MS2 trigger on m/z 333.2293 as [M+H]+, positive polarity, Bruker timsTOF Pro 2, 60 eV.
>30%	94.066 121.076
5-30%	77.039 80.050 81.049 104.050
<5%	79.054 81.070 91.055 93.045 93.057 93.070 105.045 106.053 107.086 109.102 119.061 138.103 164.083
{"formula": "C18H28N4O2", "smiles": "C1COCCC12CCC(NC(=O)NC1CCc3[nH]ncc3C1)CC2"}
